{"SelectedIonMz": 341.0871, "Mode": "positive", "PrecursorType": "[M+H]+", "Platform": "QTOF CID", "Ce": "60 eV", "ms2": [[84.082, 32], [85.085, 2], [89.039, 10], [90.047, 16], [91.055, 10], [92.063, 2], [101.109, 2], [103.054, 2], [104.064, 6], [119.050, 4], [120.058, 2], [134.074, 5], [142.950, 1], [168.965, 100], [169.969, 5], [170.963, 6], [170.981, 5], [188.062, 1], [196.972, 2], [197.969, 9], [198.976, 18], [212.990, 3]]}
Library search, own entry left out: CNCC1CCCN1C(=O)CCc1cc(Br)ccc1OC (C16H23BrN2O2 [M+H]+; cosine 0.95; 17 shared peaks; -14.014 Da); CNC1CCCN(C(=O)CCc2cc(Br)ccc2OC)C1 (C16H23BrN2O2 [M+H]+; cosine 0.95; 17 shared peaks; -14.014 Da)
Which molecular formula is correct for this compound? C15H21BrN2O2
Formula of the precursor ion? C15H22BrN2O2+
Which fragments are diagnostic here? 91.055 = benzyl/tropylium
Propose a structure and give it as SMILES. COc1ccc(Br)cc1CCC(=O)N1CCCC1CN
